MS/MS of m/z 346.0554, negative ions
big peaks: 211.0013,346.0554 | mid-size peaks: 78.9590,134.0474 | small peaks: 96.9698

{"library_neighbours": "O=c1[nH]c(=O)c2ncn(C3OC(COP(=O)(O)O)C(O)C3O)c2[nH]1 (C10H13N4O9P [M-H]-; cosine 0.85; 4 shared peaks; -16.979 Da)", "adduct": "[M-H]-", "candidate_formulas": "C12H12ClF6N3 (+0.8 ppm), C10H14N5O7P (-1.2 ppm), C11H20Cl2FN3O2S (-3.0 ppm), C11H18N5O2PS2 (-3.7 ppm); 52 CHNOPSFCl formulas within 5 ppm", "formula": "C10H14N5O7P", "class": "Nucleosides, nucleotides, and analogues / Ribonucleoside 3'-phosphates", "np_class": "Carbohydrates; Nucleosides", "smiles": "P(=O)(O)(O)OC1C(CO)OC(n2cnc3c(N)ncnc32)C1O", "name": "3'-Adenylic acid", "reported_from": "Homo sapiens, Escherichia coli", "instrument": "Orbitrap ID-X", "collision_energy": "NCE 20"}
